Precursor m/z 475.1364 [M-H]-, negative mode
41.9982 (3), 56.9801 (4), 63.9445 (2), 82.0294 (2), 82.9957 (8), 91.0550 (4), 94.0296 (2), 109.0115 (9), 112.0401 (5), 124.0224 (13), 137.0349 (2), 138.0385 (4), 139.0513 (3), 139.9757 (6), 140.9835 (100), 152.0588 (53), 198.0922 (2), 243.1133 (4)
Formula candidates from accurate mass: C23H28N2O5S2 (-0.6 ppm), C19H31ClF2O7S (-2.2 ppm), C17H25ClF4N4O5 (-2.7 ppm), C16H26F2N2O12 (-3.6 ppm); 186 CHNOPSFCl formulas within 5 ppm
Best-fit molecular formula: C23H28N2O5S2
Key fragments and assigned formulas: 243.1133 C14H15N2O2-; 140.9835 C6H5S2-; 139.9757 C6H4S2-; 124.0224 C6H6NS-; 112.0401 C5H6NO2-; 109.0115 C6H5S-; 82.9957 C4H3S-; 56.9801 C2HS-
Can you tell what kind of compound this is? Carboxylic acids and derivatives / Amino acids, peptides, and analogues
2D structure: C1C(c2cccs2)SCC(NC(CCc2ccccc2)C(=O)OCC)C(=O)N1CC(=O)O
What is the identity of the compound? Temocapril
Which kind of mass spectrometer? Orbitrap ID-X
Which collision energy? NCE 60%
